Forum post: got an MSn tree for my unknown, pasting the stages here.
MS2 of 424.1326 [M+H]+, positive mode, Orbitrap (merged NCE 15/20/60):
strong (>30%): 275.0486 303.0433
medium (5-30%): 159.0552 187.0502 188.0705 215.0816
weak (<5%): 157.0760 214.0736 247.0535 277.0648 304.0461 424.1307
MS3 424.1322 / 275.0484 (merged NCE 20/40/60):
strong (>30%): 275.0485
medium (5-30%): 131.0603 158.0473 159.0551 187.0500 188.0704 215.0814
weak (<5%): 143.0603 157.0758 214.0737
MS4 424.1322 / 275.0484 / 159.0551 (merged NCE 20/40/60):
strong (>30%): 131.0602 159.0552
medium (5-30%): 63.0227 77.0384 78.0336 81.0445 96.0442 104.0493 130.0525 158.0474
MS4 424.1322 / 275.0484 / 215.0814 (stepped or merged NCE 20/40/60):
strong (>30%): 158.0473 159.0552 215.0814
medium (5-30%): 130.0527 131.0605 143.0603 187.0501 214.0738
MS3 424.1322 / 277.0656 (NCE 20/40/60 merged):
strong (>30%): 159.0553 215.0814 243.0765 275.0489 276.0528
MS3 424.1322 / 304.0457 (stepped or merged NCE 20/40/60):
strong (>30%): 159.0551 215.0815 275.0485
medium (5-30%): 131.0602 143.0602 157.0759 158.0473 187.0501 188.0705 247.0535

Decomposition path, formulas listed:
C22H22N3O4S+, minus C9H11NO gives C13H11N2O3S+, minus C4H4O2S gives C9H7N2O+
C22H22N3O4S+, minus C9H11NO gives C13H11N2O3S+, minus COS gives C12H11N2O2+
{"formula": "C22H21N3O4S", "smiles": "Cc1ccc(NC(=O)CSc2nccn(-c3ccc4c(c3)OCCO4)c2=O)c(C)c1"}
